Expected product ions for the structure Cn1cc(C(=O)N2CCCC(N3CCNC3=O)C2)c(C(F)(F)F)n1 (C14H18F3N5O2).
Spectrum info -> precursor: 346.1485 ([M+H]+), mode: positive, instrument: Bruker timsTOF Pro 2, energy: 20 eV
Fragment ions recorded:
strong (>30%): 326.143 346.149
medium (5-30%): 152.119 153.103 177.028 196.109 260.101
weak (<5%): 240.095 306.136
CCS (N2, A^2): 169.4
